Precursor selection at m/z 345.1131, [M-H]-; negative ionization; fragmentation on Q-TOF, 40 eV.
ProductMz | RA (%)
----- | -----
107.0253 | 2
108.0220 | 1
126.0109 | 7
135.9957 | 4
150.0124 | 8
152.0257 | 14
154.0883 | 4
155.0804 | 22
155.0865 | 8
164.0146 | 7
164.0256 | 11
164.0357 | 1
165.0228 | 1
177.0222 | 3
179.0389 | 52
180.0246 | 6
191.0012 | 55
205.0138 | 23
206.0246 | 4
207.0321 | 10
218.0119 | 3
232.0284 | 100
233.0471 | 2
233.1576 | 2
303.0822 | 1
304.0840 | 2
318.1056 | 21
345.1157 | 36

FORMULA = C17H19ClN4O2
SMILES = CN1C(=O)CCCC1C(=O)Nc1cnn(-c2ccc(Cl)cc2)c1C
